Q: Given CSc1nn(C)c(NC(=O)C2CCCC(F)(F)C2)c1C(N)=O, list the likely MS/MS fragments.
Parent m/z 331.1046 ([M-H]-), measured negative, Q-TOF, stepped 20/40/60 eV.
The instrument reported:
(331.1053 100)
(285.1177 43)
(139.0623 28)
(265.1112 16)
(185.0502 16)
(121.0517 14)
(311.0992 13)
(313.0949 6)
CCS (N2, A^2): 179.3
